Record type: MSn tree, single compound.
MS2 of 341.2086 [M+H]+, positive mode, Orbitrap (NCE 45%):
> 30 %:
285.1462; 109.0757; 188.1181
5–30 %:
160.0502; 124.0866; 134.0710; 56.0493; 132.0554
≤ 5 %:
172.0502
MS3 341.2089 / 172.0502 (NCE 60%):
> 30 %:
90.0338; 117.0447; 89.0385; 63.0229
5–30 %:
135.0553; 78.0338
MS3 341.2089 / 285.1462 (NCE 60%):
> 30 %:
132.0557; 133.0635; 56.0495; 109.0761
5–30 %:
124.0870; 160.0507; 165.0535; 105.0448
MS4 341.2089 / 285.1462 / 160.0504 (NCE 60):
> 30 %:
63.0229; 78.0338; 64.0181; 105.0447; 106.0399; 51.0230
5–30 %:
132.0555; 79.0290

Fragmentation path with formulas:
C18H25N6O+, minus C4H8 gives C14H17N6O+, minus C6H11N3 gives C8H6N3O+
Q: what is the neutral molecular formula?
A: C18H24N6O
Q: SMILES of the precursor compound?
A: CCC(C)n1ncc2c(C(=O)Nc3c(C)nn(C)c3C)cc(C)nc21
